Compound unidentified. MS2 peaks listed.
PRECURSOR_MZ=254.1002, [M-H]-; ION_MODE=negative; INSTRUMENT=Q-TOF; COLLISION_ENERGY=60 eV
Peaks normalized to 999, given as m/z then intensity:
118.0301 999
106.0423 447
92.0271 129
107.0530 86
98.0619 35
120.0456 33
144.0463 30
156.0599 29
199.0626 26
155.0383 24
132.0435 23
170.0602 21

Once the [M-H]- adduct is accounted for, M = 254.1002 + 1.0073 = 255.1075 Da.
Candidates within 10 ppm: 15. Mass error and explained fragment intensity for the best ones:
C13H15F2NO2 +1.5 ppm, 96%
C16H14FNO +6.0 ppm, 93%
C13H18FNOS -7.2 ppm, 95%
Formula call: C13H15F2NO2 | +1.5 ppm | RDBE 6
Can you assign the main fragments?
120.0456 C7H6NO-, loss of C6H8F2O
118.0301 C7H4NO-, loss of C6H10F2O
106.0423 C7H6O-, loss of C6H8F2NO
98.0619 C5H8NO-, loss of C8H6F2O
92.0271 C6H4O-, loss of C7H10F2NO
Rough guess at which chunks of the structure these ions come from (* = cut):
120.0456 *N(*)Cc1cccc(O)c1
118.0301 *N(*)Cc1cccc(O)c1
106.0423 *Cc1cccc(O)c1
92.0271 *c1cccc(O)c1
The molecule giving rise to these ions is CC1C(C(=O)N(C)Cc2cccc(O)c2)C1(F)F (C13H15F2NO2).
